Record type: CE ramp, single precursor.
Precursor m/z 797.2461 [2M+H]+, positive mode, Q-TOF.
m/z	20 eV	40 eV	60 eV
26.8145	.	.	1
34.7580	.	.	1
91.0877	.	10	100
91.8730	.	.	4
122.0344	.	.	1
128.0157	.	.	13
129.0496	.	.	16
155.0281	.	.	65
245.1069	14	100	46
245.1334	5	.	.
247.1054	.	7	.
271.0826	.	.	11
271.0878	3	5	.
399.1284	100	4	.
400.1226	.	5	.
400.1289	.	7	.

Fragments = 245.1069 C9H17N4O2S+, 155.0281 C6H7N2OS+, 129.0496 C5H9N2S+, 91.0877 C3H11N2O+
Formula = C15H22N6O3S2
Smiles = Cc1nc(NC(=O)NCC(O)CNC(=O)Nc2nc(C)c(C)s2)sc1C
